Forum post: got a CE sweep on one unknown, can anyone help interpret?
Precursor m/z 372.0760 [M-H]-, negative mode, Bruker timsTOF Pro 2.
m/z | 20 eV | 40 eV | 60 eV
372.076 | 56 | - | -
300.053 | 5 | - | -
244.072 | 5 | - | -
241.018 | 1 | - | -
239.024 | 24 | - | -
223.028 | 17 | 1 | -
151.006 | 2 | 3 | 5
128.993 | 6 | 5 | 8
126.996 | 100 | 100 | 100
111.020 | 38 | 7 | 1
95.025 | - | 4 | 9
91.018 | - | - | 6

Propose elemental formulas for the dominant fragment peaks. 126.996 C6H4ClO-. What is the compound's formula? C18H16ClN3O4. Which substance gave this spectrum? 2-(2-chlorophenoxy)-N-[4-(4-methoxyphenyl)-1,2,5-oxadiazol-3-yl]propanamide. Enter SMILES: COc1ccc(-c2nonc2NC(=O)C(C)Oc2ccccc2Cl)cc1.
